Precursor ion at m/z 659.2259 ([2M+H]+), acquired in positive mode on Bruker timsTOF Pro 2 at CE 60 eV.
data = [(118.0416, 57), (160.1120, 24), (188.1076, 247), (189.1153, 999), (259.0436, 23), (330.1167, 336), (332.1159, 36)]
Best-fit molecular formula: C18H19NO3S
Q: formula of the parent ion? C36H39N2O6S2+
Key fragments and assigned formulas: 330.1167 C18H20NO3S+; 189.1153 C12H15NO+; 188.1076 C12H14NO+; 118.0416 C8H6O+
Tentative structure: O=C(c1ccc(CS(=O)(=O)c2ccccc2)cc1)N1CCCC1
